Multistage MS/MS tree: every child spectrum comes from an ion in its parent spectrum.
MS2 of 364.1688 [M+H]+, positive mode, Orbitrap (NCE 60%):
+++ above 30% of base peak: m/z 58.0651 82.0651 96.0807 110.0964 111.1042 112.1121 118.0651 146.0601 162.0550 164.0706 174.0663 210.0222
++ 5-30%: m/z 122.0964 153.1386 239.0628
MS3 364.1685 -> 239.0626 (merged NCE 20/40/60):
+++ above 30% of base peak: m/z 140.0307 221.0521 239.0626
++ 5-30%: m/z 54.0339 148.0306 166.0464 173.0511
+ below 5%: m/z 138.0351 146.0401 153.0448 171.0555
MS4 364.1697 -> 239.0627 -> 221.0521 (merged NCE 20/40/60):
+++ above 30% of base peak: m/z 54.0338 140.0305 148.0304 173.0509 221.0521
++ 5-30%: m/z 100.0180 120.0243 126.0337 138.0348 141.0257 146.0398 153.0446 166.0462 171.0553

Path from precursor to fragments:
C18H26N3O3S+ -(C4H15NO3)-> C14H11N2S+
formula	C18H25N3O3S
smiles	CN1CCCC2(CCN(S(=O)(=O)c3ccc4c(c3)CCC(=O)N4)C2)C1
